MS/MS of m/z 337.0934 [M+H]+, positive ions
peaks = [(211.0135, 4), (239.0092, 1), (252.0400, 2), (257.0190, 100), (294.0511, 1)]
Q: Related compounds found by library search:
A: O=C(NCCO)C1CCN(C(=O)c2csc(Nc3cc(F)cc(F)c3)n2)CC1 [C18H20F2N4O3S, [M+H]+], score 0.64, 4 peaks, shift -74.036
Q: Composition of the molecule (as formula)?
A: C15H14F2N4OS
Q: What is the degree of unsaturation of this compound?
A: 10
Q: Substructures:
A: amide, aniline nitrogen, nitrile, benzene ring, thiazole, aryl fluoride
Q: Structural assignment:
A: CC(C#N)CN(C)C(=O)c1csc(Nc2cc(F)cc(F)c2)n1
Q: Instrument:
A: Orbitrap ID-X
Q: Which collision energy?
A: 30% (normalized)
